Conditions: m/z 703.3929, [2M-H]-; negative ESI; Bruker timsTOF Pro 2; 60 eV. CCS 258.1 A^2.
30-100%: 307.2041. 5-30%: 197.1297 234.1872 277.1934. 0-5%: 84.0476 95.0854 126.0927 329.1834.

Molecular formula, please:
C18H28N2O5
Label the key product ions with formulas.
307.2041 C17H27N2O3-, 277.1934 C16H25N2O2-, 234.1872 C15H24NO-, 197.1297 C10H17N2O2-, 126.0927 C7H12NO-
Structural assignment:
NC(=O)C1CCOC1C1CCN(C(=O)C(C(=O)O)C2CCCC2)CC1
